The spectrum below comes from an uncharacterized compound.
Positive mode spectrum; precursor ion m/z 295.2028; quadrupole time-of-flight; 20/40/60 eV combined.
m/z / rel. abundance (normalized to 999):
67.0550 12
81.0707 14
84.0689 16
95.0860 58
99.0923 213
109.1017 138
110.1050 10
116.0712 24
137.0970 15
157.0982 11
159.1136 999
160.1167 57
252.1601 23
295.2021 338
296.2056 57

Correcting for [M+H]+, the parent compound comes out at 295.2028 - 1.0073 = 294.1955 Da.
Even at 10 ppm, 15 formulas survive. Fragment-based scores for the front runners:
C13H27FN2O4 +0.1 ppm, 76%
C16H26N2O3 +4.0 ppm, 91%
C13H30N2O3S -7.4 ppm, 76%
C10H27N6O2P +7.5 ppm, 90%
C9H23FN8O2 +9.3 ppm, 89%
Coverage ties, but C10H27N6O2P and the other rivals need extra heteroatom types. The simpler C16H26N2O3 is right (+4.0 ppm; RDBE 5).
Identify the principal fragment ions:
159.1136 C7H15N2O2+, loss of C9H12O
109.1017 C8H13+, loss of C8H14N2O3
99.0923 C5H11N2+, loss of C11H16O3
95.0860 C7H11+, loss of C9H16N2O3
Pieces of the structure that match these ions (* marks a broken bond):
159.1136 *N1CCN(CC(=O)OC)CC1
109.1017 *CC1CC2CCC1C2
99.0923 *CN1CCN(*)CC1
95.0860 *C1CC2CCC1C2
Our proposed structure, COC(=O)CN1CCN(C(=O)CC2CC3CCC2C3)CC1, matches the formula C16H26N2O3.
